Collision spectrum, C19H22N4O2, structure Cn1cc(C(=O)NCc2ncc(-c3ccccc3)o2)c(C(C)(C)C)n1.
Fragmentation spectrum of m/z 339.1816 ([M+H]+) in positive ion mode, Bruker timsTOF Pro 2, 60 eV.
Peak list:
95.0621; 15
106.0661; 16 C7H8N+
121.0767; 24 C7H9N2+
122.0847; 41 C7H10N2+
123.0561; 77 C6H7N2O+
147.0924; 23 C9H11N2+
150.0796; 29 C8H10N2O+
165.1029; 100 C9H13N2O+
CCS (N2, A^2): 192.6
